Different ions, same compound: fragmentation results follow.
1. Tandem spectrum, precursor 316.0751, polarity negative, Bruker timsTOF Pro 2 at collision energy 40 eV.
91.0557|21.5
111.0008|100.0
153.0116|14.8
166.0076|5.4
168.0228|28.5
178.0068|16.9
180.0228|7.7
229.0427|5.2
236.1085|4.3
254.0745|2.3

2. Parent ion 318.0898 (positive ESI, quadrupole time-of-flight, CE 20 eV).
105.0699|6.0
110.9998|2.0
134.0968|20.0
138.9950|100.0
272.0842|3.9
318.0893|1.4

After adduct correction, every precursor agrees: 317.0824 from 316.0751 as [M-H]-, 317.0825 from 318.0898 as [M+H]+.
Give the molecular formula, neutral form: C17H16ClNO3
Q: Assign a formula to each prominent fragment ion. from the [M+H]+ precursor, 272.0842 C16H15ClNO+; 138.9950 C7H4ClO+; 134.0968 C9H12N+; 105.0699 C8H9+
Structure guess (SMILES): O=C(O)CN(CCc1ccccc1)C(=O)c1ccc(Cl)cc1
Can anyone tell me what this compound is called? 2-[1-(4-chlorophenyl)-N-(2-phenylethyl)formamido]acetic acid
